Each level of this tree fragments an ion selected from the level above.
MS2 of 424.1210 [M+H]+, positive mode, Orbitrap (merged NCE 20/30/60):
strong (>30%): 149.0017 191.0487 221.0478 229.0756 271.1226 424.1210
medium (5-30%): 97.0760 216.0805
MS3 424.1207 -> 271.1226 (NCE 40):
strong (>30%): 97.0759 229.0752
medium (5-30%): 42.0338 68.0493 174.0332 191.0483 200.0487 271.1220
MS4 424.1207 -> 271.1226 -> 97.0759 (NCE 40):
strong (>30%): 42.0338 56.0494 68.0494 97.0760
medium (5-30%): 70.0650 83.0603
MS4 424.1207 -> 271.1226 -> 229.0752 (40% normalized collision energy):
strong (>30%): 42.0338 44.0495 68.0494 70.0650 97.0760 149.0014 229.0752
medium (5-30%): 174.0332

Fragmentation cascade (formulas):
C18H23ClN5O3S+ -(C7H4ClNO)-> C11H19N4O2S+ -(C6H10N2O2S)-> C5H9N2+
C18H23ClN5O3S+ -(C7H4ClNO)-> C11H19N4O2S+ -(C3H6)-> C8H13N4O2S+
Empirical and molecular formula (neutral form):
C18H22ClN5O3S
Putative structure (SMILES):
CC(C)n1cnc(S(=O)(=O)N(C)C2CN(Cc3noc4ccc(Cl)cc34)C2)c1
